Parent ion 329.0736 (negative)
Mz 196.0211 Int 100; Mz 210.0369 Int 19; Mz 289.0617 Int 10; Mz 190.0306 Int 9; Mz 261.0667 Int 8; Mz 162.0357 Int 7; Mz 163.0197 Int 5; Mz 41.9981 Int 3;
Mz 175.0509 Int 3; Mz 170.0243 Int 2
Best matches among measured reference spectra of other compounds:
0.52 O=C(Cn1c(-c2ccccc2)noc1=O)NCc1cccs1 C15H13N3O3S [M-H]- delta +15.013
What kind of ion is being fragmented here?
[M-H]-
Empirical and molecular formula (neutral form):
C17H12F2N2O3
Major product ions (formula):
289.0617 C17H9N2O3-; 261.0667 C16H9N2O2-; 210.0369 C10H6F2NO2-; 196.0211 C9H4F2NO2-; 190.0306 C10H5FNO2-
What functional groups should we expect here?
amide, imide, benzene ring
Inferred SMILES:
c1ccccc1NC(=O)CN1C(=O)c2ccccc2C(F)(F)C1=O
Instrument:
Orbitrap ID-X
CE:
NCE 30
